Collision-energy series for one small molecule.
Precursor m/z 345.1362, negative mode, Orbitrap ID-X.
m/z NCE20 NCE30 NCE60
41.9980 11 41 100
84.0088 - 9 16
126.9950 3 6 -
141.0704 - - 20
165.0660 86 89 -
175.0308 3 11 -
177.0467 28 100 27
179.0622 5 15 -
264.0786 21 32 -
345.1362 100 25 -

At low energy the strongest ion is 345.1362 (C19H22ClN2O2-), but at high energy 41.9980 (CNO-) outgrows it.
{"adduct": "[M-H]-", "fragments": "264.0786 C14H15ClNO2-, 177.0467 C11H10Cl-, 165.0660 C8H9N2O2-, 141.0704 C11H9-, 84.0088 C3H2NO2-, 41.9980 CNO-", "formula": "C19H23ClN2O2", "smiles": "Cn1cccc1C(O)CNC(=O)C1(c2ccc(Cl)cc2)CCCC1"}
